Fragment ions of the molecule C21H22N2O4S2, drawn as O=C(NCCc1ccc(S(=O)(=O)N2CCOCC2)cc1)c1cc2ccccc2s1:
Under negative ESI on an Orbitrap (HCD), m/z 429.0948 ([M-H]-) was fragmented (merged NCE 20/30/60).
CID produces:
41.998 13
44.998 5
63.962 2
106.042 3
133.011 72
154.008 96
159.952 4
185.999 2
240.070 100
429.096 22
